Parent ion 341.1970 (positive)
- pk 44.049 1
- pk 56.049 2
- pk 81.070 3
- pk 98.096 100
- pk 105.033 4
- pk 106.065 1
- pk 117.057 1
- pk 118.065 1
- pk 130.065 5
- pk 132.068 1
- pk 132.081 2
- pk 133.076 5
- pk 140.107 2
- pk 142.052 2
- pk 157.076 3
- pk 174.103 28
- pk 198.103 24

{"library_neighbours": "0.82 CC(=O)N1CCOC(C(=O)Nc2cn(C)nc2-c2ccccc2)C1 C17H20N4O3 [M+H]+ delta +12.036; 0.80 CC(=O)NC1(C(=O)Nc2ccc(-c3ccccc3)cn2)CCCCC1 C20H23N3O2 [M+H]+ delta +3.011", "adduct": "[M+H]+", "candidate_formulas": "C19H24N4O2 (-0.6 ppm), C14H25ClN8 (+1.9 ppm), C14H24F4N4O (+3.2 ppm), C18H28O6 (+3.3 ppm); 18 CHNOPSFCl formulas within 5 ppm", "formula": "C19H24N4O2", "precursor_ion": "C19H25N4O2+", "smiles": "CC(=O)NC1(C(=O)Nc2cc(C)n(-c3ccccc3)n2)CCCCC1", "instrument": "Orbitrap ID-X", "collision_energy": "60% (normalized)"}
